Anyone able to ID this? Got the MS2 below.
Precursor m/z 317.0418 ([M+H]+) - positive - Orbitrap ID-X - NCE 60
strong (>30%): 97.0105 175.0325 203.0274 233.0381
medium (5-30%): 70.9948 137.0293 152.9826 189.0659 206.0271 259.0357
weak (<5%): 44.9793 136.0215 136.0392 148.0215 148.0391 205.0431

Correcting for [M+H]+, the parent compound comes out at 317.0418 - 1.0073 = 316.0345 Da.
There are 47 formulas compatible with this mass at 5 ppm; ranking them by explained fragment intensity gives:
C15H12N2O2S2 +1.6 ppm, 100%
C12H13FN2O3S2 -2.0 ppm, 98%
C7H14ClFN6OS2 +0.7 ppm, 93%
On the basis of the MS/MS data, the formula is C15H12N2O2S2 (+1.6 ppm; 11 rings and double bonds).
Peak-by-peak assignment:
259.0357 C13H11N2S2+, loss of C2H2O2
233.0381 C11H9N2O2S+, loss of C4H4S
205.0431 C10H9N2OS+, loss of C5H4OS
203.0274 C10H7N2OS+, loss of C5H6OS
175.0325 C9H7N2S+, loss of C6H6O2S
136.0392 C7H6NO2+, loss of C8H7NS2
97.0105 C5H5S+, loss of C10H8N2O2S
Here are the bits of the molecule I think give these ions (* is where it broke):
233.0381 *Cc1csc(Nc2ccc3c(c2)OCO3)n1
136.0392 *Nc1ccc2c(c1)OCO2
97.0105 *Cc1ccsc1
The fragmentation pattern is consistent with C1Oc2ccc(Nc3nc(Cc4ccsc4)cs3)cc2O1, formula C15H12N2O2S2.
